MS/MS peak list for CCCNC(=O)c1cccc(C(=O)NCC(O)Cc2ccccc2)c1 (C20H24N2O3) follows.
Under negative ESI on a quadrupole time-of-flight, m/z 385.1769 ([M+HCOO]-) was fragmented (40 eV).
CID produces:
84.0091	5	C3H2NO2-
91.0561	4	C7H7-
132.0456	4	C8H6NO-
133.0299	9	C8H5O2-
134.0615	10	C8H8NO-
144.0457	6	C9H6NO-
160.0409	5	C9H6NO2-
162.0560	13	C9H8NO2-
162.0922	14	C10H12NO-
217.0988	10	C12H13N2O2-
219.1139	23	C12H15N2O2-
220.0971	5	C12H14NO3-
229.0979	5	C13H13N2O2-
236.1086	4	C16H14NO-
247.1089	100	C13H15N2O3-
321.1614	28	C20H21N2O2-
